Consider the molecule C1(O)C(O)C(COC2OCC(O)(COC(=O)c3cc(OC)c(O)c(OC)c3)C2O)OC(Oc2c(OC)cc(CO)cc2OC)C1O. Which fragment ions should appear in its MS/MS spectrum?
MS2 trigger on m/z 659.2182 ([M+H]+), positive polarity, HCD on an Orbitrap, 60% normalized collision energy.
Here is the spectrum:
strong, 30-100%: [97.0281 [C5H5O2+]; 181.0497 [C9H9O4+]]
medium, 5-30%: [153.0546 [C8H9O3+]; 171.0650 [C8H11O4+]; 211.0604 [C10H11O5+]; 107.0489 [C7H7O+]; 193.0496 [C10H9O4+]]
weak, 0-5%: [65.0383; 125.0596 [C7H9O2+]; 165.0544 [C9H9O3+]; 85.0281 [C4H5O2+]; 249.0753 [C13H13O5+]]
